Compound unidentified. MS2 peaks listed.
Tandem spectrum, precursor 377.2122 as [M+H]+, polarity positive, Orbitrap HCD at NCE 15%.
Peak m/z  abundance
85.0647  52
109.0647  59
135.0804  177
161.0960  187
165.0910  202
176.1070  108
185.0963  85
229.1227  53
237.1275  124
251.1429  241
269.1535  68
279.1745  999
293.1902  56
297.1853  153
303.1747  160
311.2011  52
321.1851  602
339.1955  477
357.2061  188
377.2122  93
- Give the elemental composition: C22H29FO4
- SMILES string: CC1CC2C3CCC(O)(C(C)=O)C3(C)CC(O)C2(F)C2(C)C=CC(=O)C=C12
- What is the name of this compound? fluorometholone
